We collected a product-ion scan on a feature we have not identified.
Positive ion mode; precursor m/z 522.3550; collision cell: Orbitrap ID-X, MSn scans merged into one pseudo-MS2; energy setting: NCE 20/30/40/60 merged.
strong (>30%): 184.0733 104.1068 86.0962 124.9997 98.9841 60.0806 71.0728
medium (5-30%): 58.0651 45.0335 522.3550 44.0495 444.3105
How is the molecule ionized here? [M]+. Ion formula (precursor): C26H53NO7P+. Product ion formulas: 184.0733 C5H15NO4P+, 104.1068 C5H14NO+, 86.0962 C5H12N+. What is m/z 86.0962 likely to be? C5H12N+. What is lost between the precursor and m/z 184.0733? C21H38O3. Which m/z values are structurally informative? 184.0733 = phosphocholine head group; 104.1068 = choline; 60.0806 = protonated trimethylamine; 58.0651 = dimethyliminium. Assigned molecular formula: C26H53NO7P+. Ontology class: Lipids and lipid-like molecules / Glycerophospholipids. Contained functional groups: ester; alcohol; quaternary ammonium; phosphate; long alkyl chain. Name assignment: 1-Oleoylglycerophosphocholine. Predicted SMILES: CCCCCCCCC=CCCCCCCCC(=O)OCC(O)COP(=O)(O)OCC[N+](C)(C)C.
